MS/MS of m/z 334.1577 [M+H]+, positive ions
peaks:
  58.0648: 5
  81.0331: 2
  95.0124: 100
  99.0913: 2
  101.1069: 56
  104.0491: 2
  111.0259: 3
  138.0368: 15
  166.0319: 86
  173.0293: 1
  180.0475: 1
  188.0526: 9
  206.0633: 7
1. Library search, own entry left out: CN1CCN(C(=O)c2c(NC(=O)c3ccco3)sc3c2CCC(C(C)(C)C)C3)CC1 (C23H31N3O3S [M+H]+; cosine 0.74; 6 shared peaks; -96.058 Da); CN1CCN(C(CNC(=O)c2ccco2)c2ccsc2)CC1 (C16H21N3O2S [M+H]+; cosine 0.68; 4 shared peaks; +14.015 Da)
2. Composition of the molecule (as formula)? C17H23N3O2S
3. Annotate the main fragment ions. 206.0633 C11H12NOS+, 188.0526 C11H10NS+, 166.0319 C8H8NOS+, 138.0368 C7H8NS+, 101.1069 C5H13N2+, 95.0124 C5H3O2+, 58.0648 C3H8N+
4. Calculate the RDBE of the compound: 8
5. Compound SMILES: Cc1sc(NC(=O)c2ccco2)c(CN2CCN(C)CC2)c1C
6. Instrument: Orbitrap ID-X
7. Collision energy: 60% (normalized)
